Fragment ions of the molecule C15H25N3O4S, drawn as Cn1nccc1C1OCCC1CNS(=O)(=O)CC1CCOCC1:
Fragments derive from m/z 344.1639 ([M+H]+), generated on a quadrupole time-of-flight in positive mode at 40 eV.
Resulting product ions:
**WEAK, up to 5%** 151.087 [C8H11N2O+]; 121.077 [C7H9N2+]; 99.081 [C6H11O+]; 95.061 [C5H7N2+]; 94.066; 83.050 [C5H7O+]
**MEDIUM, 5 to 30%** 165.103 [C9H13N2O+]; 163.043 [C6H11O3S+]; 135.092 [C8H11N2+]; 123.092 [C7H11N2+]; 122.084 [C7H10N2+]; 81.070 [C6H9+]
**STRONG, over 30%** 153.103 [C8H13N2O+]
CCS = 181.4
